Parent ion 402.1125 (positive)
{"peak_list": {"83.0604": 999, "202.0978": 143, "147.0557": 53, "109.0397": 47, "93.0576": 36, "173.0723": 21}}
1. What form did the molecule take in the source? [M+H]+
2. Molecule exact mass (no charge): 401.1045
3. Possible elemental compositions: C19H19N3O5S (+1.7 ppm), C16H26ClF2NO2S2 (-2.3 ppm), C10H22ClF2N3O9 (+9.9 ppm); 173 CHNOPSFCl formulas within 10 ppm
4. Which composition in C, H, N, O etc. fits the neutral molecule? C19H19N3O5S
5. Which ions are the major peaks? 202.0978 C11H12N3O+; 109.0397 C5H5N2O+; 83.0604 C4H7N2+
6. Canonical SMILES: c1c(C(=O)OC)cccc1S(=O)(=O)Nc1c(C)n(C)n(-c2ccccc2)c1=O
7. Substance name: methyl 3-[(1,5-dimethyl-3-oxo-2-phenyl-2,3-dihydro-1H-pyrazol-4-yl)sulfamoyl]benzoate
8. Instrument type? Bruker timsTOF Pro 2
9. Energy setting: 60 eV
10. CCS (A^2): 185.3
